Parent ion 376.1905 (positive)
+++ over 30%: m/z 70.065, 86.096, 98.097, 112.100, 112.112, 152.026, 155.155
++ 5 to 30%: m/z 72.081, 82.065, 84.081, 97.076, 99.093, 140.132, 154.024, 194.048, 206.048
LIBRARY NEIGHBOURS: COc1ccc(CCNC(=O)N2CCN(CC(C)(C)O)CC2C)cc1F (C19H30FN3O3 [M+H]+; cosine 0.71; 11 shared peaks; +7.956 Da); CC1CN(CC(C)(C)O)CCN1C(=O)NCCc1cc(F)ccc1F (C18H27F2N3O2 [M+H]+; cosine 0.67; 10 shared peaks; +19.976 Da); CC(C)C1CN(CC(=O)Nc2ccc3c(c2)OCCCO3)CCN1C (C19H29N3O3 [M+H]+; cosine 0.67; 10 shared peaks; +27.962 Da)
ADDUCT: [M+H]+
FORMULA: C19H26ClN5O
SMILES: CC(C)CN1CCN(Cc2nnc(-c3ccc(Cl)cc3)n2C)C(C)C1=O
INSTRUMENT: Bruker timsTOF Pro 2
COLLISION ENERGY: 60 eV
CCS: 196.2
